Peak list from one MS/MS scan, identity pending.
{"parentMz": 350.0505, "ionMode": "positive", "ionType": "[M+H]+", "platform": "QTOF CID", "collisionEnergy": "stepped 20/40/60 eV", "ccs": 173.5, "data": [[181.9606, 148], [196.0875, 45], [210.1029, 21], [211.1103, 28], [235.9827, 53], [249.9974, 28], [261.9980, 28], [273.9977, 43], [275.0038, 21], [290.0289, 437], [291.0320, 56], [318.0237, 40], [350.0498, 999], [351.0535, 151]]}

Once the [M+H]+ adduct is accounted for, M = 350.0505 - 1.0073 = 349.0432 Da.
The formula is C15H16BrN3O2 (+1.8 ppm, RDBE 9).
Annotated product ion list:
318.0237 C14H13BrN3O+, loss of methanol (CH4O)
290.0289 C13H13BrN3+, loss of C2H4O2
273.9977 C12H9BrN3+, loss of C3H8O2
235.9827 C9H7BrN3+, loss of C6H10O2
196.0875 C12H10N3+, loss of C3H7BrO2
Bond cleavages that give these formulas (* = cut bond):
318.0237 *C(=O)C1CCc2nnc(-c3cccc(Br)c3)n2CC1
290.0289 *C1CCc2nnc(-c3cccc(Br)c3)n2CC1
273.9977 *CCc1nnc(-c2cccc(Br)c2)n1CC*
Formula C15H16BrN3O2 - structure COC(=O)C1CCc2nnc(-c3cccc(Br)c3)n2CC1.
